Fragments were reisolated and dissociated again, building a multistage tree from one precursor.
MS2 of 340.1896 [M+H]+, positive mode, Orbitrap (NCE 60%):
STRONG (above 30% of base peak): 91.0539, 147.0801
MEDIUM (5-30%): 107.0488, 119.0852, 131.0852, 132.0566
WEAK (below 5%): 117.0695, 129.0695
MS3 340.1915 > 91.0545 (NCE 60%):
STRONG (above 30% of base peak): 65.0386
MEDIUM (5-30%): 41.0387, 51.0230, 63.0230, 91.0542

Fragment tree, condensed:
C21H26NO3+ -(C14H19NO3)-> C7H7+
1. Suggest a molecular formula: C21H25NO3
2. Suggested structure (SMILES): CC(O)(CCc1ccccc1)C(=O)NC1CCCOc2ccccc21
